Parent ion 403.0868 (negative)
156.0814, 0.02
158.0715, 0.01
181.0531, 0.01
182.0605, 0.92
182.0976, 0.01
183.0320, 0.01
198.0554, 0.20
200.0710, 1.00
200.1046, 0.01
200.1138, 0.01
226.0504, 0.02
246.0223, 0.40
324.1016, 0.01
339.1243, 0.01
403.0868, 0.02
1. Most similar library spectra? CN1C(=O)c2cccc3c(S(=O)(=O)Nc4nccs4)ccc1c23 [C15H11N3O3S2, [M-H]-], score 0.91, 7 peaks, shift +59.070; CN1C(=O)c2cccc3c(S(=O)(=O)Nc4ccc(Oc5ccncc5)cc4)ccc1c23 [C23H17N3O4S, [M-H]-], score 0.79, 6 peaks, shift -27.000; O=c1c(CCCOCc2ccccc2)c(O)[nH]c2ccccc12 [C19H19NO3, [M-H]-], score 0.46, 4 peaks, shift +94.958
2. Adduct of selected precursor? [M-H]-
3. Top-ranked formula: C21H16N4O3S
4. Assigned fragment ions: 246.0223 C12H8NO3S-
5. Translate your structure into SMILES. CN1C(=O)c2cccc3c(S(=O)(=O)Nc4cc(-c5ccccc5)[nH]n4)ccc1c23
6. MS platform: Orbitrap ID-X
7. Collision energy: NCE 45%
